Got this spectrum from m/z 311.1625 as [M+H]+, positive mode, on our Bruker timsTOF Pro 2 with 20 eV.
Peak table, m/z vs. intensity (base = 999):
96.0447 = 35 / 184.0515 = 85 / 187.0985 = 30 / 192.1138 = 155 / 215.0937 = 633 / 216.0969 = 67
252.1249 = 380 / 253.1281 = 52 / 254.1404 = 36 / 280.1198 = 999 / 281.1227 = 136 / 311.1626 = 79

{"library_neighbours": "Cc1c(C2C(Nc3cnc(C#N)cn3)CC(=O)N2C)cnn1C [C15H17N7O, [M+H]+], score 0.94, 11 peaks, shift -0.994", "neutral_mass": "310.1542", "candidate_formulas": "C13H27O6P (+2.3 ppm), C16H18N6O (+3.3 ppm), C13H22N6OS (-7.6 ppm), C15H25F3OS (-8.4 ppm); 32 CHNOPSFCl formulas within 10 ppm", "formula": "C16H18N6O", "precursor_ion": "C16H19N6O+", "neutral_losses": "CH5N (methylamine) to 280.1198", "smiles": "Cc1c(C2C(Nc3ccc(C#N)cn3)CC(=O)N2C)cnn1C"}
